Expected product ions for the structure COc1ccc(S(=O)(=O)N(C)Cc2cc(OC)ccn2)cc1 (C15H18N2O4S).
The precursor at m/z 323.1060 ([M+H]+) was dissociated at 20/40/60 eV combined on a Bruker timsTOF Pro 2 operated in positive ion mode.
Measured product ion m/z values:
#1 (323.1070,100) [C15H19N2O4S+]
#2 (215.0489,6) [C8H11N2O3S+]
#3 (171.0117,7) [C7H7O3S+]
#4 (151.0873,16) [C8H11N2O+]
#5 (135.0561,2) [C7H7N2O+]
#6 (123.0685,48) [C7H9NO+]
#7 (123.0448,7)
#8 (122.0606,15) [C7H8NO+]
#9 (107.0497,9) [C7H7O+]
#10 (94.0657,3) [C6H8N+]
#11 (93.0580,3) [C6H7N+]
#12 (92.0262,7) [C6H4O+]
#13 (80.0505,4) [C5H6N+]
#14 (77.0395,11) [C6H5+]
